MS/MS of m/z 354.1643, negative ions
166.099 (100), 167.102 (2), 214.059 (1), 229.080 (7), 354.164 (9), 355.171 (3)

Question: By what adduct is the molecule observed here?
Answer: [M-H]-
Question: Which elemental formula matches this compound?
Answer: C20H25N3OS
Question: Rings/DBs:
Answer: 10
Question: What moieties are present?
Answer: amide, secondary amine, benzene ring, pyrrolidine, thiazole
Question: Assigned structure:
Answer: n1c(NC(=O)CCC2CCNC2)sc(C)c1-c1ccc2c(c1)CCC2
Question: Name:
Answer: N-[4-(2,3-dihydro-1H-inden-5-yl)-5-methyl-1,3-thiazol-2-yl]-3-(pyrrolidin-3-yl)propanamide
Question: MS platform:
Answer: Bruker timsTOF Pro 2
Question: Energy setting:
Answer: 40 eV
Question: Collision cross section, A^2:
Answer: 213.5
